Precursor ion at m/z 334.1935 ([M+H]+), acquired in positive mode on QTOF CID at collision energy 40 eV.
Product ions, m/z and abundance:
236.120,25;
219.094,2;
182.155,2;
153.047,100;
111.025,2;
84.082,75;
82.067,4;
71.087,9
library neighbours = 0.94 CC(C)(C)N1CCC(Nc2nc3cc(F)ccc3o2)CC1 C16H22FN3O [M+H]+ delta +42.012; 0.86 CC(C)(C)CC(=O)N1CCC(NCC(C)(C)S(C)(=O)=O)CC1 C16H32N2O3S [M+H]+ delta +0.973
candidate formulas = C9H26F2N7O2P (+2.6 ppm), C18H24FN3O2 (+2.9 ppm), C13H27N5O3S (+8.3 ppm); 27 CHNOPSFCl formulas within 10 ppm
formula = C18H24FN3O2
groups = amide; benzene ring; piperidine; aryl fluoride
smiles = CCC(CC)C(=O)N1CCC(Nc2nc3cc(F)ccc3o2)CC1
name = 2-ethyl-1-{4-[(5-fluoro-1,3-benzoxazol-2-yl)amino]piperidin-1-yl}butan-1-one
